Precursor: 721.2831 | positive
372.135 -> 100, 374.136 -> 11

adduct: [2M+Na]+
formula: C17H23N3O3S
instrument: Bruker timsTOF Pro 2
collision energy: 60 eV
ccs: 262.2
